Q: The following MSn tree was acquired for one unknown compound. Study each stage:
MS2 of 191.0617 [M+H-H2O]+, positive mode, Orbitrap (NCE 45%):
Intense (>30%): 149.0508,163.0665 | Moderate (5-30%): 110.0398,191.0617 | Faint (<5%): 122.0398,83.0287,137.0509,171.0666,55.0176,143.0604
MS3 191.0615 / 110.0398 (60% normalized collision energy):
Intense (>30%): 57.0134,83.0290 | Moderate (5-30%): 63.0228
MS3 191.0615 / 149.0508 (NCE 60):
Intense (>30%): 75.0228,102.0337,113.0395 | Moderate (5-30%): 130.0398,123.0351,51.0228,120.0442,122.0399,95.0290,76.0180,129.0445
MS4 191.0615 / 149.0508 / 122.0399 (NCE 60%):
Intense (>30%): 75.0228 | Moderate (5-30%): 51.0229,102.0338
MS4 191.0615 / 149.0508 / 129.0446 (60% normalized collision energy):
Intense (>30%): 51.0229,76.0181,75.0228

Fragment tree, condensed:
C10H8FN2O+, minus C2H2O gives C8H6FN2+, minus CHN gives C7H5FN+
C10H8FN2O+, minus C2H2O gives C8H6FN2+, minus FH gives C8H5N2+
formula: C10H9FN2O2
smiles: C(=O)(O)CCc1nc2c(F)cccc2[nH]1
